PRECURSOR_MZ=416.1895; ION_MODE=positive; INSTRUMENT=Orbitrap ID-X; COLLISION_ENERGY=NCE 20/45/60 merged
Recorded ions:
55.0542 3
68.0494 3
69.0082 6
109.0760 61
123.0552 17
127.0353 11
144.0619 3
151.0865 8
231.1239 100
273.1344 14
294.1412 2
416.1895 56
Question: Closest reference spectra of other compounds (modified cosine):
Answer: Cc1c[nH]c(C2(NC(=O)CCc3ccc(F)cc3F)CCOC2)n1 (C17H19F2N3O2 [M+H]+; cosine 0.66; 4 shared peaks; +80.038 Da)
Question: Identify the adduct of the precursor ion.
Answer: [M+H]+
Question: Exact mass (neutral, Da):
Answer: 415.1820
Question: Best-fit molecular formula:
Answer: C21H23F2N5O2
Question: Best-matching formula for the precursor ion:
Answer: C21H24F2N5O2+
Question: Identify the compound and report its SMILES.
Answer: Cc1nn(-c2nc(=O)c(C)c(C)[nH]2)c(C)c1CCC(=O)NCc1c(F)cccc1F
